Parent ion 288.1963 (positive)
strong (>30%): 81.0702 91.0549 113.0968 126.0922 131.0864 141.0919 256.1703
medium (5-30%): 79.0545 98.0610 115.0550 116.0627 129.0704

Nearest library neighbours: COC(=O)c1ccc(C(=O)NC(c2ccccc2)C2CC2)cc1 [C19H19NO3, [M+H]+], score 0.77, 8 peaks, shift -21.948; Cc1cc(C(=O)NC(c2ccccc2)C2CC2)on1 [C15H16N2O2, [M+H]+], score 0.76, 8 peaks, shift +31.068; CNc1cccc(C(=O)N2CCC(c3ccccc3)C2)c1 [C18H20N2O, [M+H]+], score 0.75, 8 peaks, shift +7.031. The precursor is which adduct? [M+H]+. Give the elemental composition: C18H25NO2. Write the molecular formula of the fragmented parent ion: C18H26NO2+. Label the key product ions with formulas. 141.0919 C8H13O2+; 131.0864 C10H11+; 113.0968 C7H13O+; 91.0549 C7H7+; 81.0702 C6H9+. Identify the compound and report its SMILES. COCCC1(C(=O)NCC2CC2c2ccccc2)CCC1. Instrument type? Bruker timsTOF Pro 2. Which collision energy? stepped 20/40/60 eV. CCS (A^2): 173.1.
